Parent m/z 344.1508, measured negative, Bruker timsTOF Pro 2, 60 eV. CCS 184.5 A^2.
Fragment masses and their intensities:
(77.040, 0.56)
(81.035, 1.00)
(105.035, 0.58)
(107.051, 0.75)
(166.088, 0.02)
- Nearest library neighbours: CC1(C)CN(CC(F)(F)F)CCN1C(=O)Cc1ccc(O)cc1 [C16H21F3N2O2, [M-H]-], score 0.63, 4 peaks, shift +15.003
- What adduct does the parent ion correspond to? [M-H]-
- Which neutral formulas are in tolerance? C19H23NO5 (+1.3 ppm), C13H24N5O4P (+4.3 ppm), C12H20FN7O4 (+5.8 ppm), C18H24N3O2P (-7.4 ppm); 50 CHNOPSFCl formulas within 10 ppm
- Suggest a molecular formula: C19H23NO5
- What's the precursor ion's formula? C19H22NO5-
- What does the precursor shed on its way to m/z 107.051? C12H15NO4
- How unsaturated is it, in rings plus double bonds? 9
- Moieties: carboxylic acid, tertiary amine, benzene ring, morpholine, furan
- Identify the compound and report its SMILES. Cc1ccc(C2COCCN2Cc2ccc(OC(C)C(=O)O)cc2)o1
